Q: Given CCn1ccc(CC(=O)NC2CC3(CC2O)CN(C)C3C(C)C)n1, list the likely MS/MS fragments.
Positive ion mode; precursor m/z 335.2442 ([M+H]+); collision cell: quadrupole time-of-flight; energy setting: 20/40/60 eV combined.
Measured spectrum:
strong (>30%): 335.245 [C18H31N4O2+] 274.192 [C16H24N3O+] 164.144 [C11H18N+] 154.098 [C7H12N3O+] 150.128 [C10H16N+] 138.128 [C9H16N+] 137.071 [C7H9N2O+] 109.077 [C6H9N2+]
CCS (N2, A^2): 188.4
